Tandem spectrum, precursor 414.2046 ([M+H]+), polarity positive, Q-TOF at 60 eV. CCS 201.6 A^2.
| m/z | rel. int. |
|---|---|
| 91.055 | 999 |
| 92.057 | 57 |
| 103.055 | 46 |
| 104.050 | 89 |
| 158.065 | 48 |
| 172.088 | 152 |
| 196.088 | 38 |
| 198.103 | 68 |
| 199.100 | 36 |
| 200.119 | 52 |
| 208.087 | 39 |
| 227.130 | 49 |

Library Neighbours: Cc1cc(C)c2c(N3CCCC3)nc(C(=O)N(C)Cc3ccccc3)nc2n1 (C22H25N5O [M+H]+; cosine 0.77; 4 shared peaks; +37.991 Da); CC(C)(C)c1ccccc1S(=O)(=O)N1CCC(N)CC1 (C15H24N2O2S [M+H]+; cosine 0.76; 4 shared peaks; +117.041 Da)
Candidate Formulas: C23H23N7O (+2.2 ppm), C12H31N9O3S2 (-4.4 ppm), C17H36NO6PS (-6.7 ppm), C18H32N5O2PS (-9.9 ppm); 91 CHNOPSFCl formulas within 10 ppm
Formula: C23H23N7O
Fragments: 227.130 C13H15N4+; 208.087 C13H10N3+; 200.119 C12H14N3+; 199.100 C11H11N4+; 198.103 C12H12N3+; 196.088 C12H10N3+; 172.088 C10H10N3+; 91.055 C7H7+
Name: 1-(1-benzyl-1H-1,2,3-triazole-4-carbonyl)-3-(5-phenyl-1H-1,2,4-triazol-3-yl)piperidine
Smiles: O=C(c1cn(Cc2ccccc2)nn1)N1CCCC(c2n[nH]c(-c3ccccc3)n2)C1
